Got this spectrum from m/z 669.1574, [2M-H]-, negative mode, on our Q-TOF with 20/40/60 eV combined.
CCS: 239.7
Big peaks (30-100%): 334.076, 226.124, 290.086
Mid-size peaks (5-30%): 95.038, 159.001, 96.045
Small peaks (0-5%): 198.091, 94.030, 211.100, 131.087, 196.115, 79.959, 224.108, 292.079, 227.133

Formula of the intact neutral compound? C16H17NO5S
Structural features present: carboxylic acid, sulfonamide, benzene ring, furan
Which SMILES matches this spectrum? Cc1ccccc1C1(NS(=O)(=O)c2cc(C)c(C(=O)O)o2)CC1
